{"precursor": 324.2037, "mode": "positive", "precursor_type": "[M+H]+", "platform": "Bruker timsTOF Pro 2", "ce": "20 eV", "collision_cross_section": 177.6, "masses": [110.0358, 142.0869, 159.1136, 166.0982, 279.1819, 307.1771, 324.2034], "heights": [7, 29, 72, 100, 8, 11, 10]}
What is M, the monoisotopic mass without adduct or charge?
323.1957
Which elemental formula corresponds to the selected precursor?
C15H26N5O3+
What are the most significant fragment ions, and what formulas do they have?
307.1771 C15H23N4O3+; 279.1819 C14H23N4O2+; 166.0982 C8H12N3O+; 159.1136 C7H15N2O2+; 142.0869 C7H12NO2+
What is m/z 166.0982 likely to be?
C8H12N3O+
Which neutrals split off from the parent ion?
H3N (ammonia) to 307.1771; CH3NO (formamide (or NH3 + CO)) to 279.1819
What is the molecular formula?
C15H25N5O3
RDBE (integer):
6
Functional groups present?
amide; urea; pyrazole
Give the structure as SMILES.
CC(C)Cn1nccc1NC(=O)NCC1(C(N)=O)CCOCC1
